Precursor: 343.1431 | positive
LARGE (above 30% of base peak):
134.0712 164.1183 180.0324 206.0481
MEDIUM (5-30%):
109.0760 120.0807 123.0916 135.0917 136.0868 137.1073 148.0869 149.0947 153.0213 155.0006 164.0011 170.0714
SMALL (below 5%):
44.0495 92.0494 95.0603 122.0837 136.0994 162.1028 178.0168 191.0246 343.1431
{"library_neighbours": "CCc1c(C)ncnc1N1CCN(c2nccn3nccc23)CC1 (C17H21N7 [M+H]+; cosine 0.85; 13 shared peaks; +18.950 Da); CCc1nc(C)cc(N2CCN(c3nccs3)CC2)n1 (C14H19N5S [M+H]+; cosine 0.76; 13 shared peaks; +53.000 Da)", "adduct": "[M+H]+", "formula": "C17H19ClN6", "fragments": "206.0481 C10H9ClN3+, 180.0324 C8H7ClN3+, 164.1183 C9H14N3+, 153.0213 C7H6ClN2+, 149.0947 C8H11N3+, 148.0869 C8H10N3+, 136.0868 C7H10N3+, 134.0712 C7H8N3+", "name": "5-Chloro-6-[4-(5-ethyl-6-methylpyrimidin-4-yl)piperazin-1-yl]pyridine-3-carbonitrile", "smiles": "CCc1c(C)ncnc1N1CCN(c2ncc(C#N)cc2Cl)CC1", "instrument": "Orbitrap ID-X", "collision_energy": "NCE 60%"}
